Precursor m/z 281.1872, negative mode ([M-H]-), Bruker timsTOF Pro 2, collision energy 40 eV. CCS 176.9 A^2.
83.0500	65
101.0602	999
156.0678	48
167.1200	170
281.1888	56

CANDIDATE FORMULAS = C15H26N2O3 (+0.5 ppm), C8H23FN8O2 (+5.9 ppm), C15H29ClF2 (+6.7 ppm), C13H25F3N2O (+9.1 ppm); 12 CHNOPSFCl formulas within 10 ppm
FORMULA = C15H26N2O3
PRECURSOR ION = C15H25N2O3-
FRAGMENTS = 167.1200 C9H15N2O-, 156.0678 C7H10NO3-, 101.0602 C5H9O2-, 83.0500 C5H7O-
SMILES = CC(C)C(CNC(=O)N1CCC(C2CC2)CC1)C(=O)O
